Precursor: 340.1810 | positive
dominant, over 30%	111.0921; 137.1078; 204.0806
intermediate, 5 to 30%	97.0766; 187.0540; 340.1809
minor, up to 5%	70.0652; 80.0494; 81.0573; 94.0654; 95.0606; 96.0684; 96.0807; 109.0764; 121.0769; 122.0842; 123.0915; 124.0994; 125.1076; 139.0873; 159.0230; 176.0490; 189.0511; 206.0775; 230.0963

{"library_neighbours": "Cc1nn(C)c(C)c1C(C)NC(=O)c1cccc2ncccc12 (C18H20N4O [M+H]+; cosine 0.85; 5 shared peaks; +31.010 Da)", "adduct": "[M+H]+", "formula": "C15H25N5O2S", "fragments": "230.0963 C9H16N3O2S+; 137.1078 C8H13N2+; 125.1076 C7H13N2+; 111.0921 C6H11N2+; 109.0764 C6H9N2+; 97.0766 C5H9N2+; 96.0684 C5H8N2+; 95.0606 C5H7N2+", "groups": "sulfonamide; pyrazole", "smiles": "CCn1nc(C)c(S(=O)(=O)NC(C)c2c(C)nn(C)c2C)c1C", "instrument": "Bruker timsTOF Pro 2", "collision_energy": "20/40/60 eV combined", "ccs": "181.7"}
